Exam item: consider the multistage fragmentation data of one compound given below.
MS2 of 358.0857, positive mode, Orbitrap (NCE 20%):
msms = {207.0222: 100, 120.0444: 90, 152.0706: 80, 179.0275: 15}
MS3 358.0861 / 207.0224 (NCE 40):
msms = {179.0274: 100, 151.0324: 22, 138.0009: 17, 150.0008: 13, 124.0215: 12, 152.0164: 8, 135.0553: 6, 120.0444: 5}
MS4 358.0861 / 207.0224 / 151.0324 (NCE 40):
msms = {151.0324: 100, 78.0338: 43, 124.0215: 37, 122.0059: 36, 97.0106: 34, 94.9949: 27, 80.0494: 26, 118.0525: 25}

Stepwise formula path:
C17H16N3O4S+, minus C8H9NO2 gives C9H7N2O2S+, minus C2O2 gives C7H7N2S+
1. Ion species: [M+H]+
2. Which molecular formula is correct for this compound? C17H15N3O4S
3. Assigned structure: COC(=O)c1ccccc1NC(=O)CSc1[nH]c(=O)cc(C)c1C#N
